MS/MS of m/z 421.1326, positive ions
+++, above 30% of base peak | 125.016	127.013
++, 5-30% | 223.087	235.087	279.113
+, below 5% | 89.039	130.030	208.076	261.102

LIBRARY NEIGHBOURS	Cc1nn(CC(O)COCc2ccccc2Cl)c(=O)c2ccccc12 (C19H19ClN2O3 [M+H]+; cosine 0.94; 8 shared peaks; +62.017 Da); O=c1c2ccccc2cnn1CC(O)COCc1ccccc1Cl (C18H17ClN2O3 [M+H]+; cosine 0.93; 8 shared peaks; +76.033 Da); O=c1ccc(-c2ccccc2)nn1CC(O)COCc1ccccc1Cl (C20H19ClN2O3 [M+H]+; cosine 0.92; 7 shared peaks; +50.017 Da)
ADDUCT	[M+H]+
FORMULA	C24H21ClN2O3
DIAGNOSTIC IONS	125.016 = chlorobenzyl
SMILES	O=c1c2ccccc2c(-c2ccccc2)nn1CC(O)COCc1ccccc1Cl
INSTRUMENT	Bruker timsTOF Pro 2
COLLISION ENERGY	40 eV
CCS	194.2
